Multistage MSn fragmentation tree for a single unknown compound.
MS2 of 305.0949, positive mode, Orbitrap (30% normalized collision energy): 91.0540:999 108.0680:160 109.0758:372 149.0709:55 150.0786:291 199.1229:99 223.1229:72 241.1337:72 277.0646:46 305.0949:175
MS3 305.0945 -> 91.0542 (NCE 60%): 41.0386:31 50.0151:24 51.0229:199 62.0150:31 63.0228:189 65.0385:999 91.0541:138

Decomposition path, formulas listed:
C15H17N2O3S+ -(C8H10N2O3S)-> C7H7+
Adduct	[M+H]+
Formula	C15H16N2O3S
Smiles	Cc1ccnc(NC(=O)CS(=O)(=O)Cc2ccccc2)c1
